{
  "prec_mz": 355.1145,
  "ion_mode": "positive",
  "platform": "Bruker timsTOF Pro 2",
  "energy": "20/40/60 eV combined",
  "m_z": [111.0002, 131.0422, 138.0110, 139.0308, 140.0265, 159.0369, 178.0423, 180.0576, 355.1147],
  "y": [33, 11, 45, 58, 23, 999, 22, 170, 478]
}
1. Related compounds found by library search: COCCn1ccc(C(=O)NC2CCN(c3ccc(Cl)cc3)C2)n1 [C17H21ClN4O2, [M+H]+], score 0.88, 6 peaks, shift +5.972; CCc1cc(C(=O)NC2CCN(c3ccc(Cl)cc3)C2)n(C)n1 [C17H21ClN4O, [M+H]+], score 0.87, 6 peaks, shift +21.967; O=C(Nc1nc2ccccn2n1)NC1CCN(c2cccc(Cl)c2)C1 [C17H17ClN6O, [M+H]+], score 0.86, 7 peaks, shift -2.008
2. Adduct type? [M+H]+
3. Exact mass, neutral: 354.1059
4. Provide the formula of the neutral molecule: C16H17ClF2N4O
5. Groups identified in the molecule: amide; aniline nitrogen; benzene ring; pyrrolidine; pyrazole; aryl chloride
6. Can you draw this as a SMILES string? Cn1cc(C(=O)NC2CCN(c3ccc(Cl)cc3)C2)c(C(F)F)n1
